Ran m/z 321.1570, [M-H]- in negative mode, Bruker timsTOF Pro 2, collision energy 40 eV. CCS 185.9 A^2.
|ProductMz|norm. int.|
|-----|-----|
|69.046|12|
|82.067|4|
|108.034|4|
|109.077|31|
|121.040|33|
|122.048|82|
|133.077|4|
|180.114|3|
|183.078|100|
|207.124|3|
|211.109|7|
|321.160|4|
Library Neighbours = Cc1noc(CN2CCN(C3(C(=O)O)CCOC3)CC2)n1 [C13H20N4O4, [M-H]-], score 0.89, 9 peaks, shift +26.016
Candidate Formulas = C15H22N4O4 (+0.5 ppm), C15H28ClFN2S (-0.9 ppm), C16H23FN4S (+4.8 ppm), C12H26N4O4S (-9.9 ppm); 27 CHNOPSFCl formulas within 10 ppm
Formula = C15H22N4O4
Fragments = 183.078 C8H11N2O3-, 122.048 C6H6N2O-, 121.040 C6H5N2O-
Groups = carboxylic acid, tertiary amine, piperazine
Smiles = O=C(O)C1(N2CCN(Cc3nc(C4CC4)no3)CC2)CCOC1
Name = 3-{4-[(3-cyclopropyl-1,2,4-oxadiazol-5-yl)methyl]piperazin-1-yl}oxolane-3-carboxylic acid
